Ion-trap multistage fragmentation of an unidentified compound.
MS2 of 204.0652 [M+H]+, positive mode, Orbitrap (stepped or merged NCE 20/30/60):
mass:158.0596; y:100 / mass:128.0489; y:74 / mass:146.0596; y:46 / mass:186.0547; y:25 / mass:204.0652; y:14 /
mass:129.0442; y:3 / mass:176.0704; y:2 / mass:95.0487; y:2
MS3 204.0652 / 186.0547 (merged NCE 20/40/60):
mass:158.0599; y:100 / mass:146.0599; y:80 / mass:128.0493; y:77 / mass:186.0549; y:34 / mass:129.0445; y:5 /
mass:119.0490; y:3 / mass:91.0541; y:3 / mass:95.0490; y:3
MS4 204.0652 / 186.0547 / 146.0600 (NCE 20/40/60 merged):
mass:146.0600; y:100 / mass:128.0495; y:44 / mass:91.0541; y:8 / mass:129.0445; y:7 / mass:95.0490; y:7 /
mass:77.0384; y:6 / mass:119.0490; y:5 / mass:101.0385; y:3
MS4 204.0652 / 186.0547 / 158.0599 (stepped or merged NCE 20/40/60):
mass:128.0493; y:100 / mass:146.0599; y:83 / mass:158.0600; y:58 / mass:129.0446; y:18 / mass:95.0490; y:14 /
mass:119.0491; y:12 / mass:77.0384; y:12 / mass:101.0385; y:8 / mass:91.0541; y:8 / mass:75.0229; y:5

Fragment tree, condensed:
C11H10NO3+, minus H2O gives C11H8NO2+, minus C2O gives C9H8NO+
C11H10NO3+, minus H2O gives C11H8NO2+, minus CO gives C10H8NO+
MolecularFormula: C11H9NO3. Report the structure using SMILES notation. O=C(O)Cn1ccc2ccccc2c1=O. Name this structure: 2-(1-OXOISOQUINOLIN-2(1H)-YL)ACETIC ACID.
